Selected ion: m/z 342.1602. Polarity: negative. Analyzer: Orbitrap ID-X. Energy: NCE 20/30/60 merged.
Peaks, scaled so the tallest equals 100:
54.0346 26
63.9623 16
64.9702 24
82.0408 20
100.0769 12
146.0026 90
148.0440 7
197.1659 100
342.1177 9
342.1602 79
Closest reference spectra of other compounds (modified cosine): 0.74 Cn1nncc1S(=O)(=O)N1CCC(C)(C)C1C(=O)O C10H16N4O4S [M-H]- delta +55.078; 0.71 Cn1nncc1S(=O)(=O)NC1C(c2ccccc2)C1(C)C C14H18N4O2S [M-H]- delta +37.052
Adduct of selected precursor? [M-H]-
Candidate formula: C14H25N5O3S
Formula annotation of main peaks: 197.1659 C11H21N2O-, 146.0026 C3H4N3O2S-, 54.0346 C3H4N-
Best-matching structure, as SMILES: Cn1nncc1S(=O)(=O)N1CCCC(CNC(=O)C(C)(C)C)C1
